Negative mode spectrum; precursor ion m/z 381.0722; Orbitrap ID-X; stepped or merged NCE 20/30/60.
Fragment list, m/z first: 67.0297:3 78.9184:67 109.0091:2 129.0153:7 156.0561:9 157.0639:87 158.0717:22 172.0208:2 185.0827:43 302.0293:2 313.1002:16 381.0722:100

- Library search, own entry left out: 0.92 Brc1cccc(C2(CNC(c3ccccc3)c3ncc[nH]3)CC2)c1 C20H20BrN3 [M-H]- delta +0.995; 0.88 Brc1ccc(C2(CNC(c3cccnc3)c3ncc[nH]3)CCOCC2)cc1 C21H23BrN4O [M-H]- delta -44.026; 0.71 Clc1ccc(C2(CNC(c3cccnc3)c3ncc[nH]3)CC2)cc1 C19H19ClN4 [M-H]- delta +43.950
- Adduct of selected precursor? [M-H]-
- Monoisotopic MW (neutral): 382.0793
- Top-ranked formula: C19H19BrN4
- Which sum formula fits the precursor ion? C19H18BrN4-
- Key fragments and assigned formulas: 185.0827 C10H9N4-, 157.0639 C9H7N3-, 78.9184 Br-
- Assigned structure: Brc1cccc(C2(CNC(c3cccnc3)c3ncc[nH]3)CC2)c1
